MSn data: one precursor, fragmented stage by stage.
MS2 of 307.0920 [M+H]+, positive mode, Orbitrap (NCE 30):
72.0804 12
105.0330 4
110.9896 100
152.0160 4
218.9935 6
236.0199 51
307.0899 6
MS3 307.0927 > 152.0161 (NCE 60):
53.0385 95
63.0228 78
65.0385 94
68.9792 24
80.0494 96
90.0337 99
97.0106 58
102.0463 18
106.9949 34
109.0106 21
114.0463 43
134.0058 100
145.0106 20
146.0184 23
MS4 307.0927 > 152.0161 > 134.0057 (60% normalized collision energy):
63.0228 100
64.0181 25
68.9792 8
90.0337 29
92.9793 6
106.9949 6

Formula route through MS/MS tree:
C15H19N2OS2+ -(C8H13NS)-> C7H6NOS+ -(H2O)-> C7H4NS+
{"formula": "C15H18N2OS2", "smiles": "O=C(NCC(c1ccsc1)N1CCCC1)c1cccs1"}
